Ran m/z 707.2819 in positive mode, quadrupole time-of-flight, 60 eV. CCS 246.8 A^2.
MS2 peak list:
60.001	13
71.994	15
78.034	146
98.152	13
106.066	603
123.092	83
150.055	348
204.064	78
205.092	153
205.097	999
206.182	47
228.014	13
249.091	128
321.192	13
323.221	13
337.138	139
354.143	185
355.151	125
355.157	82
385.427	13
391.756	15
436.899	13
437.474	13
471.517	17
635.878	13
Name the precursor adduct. [2M+H]+. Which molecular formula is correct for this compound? C19H19N3O4. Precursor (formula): C38H39N6O8+. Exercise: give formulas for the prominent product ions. 205.097 C11H13N2O2+; 204.064 C11H10NO3+; 150.055 C8H8NO2+; 123.092 C7H11N2+; 106.066 C7H8N+; 78.034 C5H4N+. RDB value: 12. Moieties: amide, lactam, benzene ring, pyridine. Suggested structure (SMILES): CC(NC(=O)C1CC(=O)N(c2ccc3c(c2)OCO3)C1)c1ccccn1.
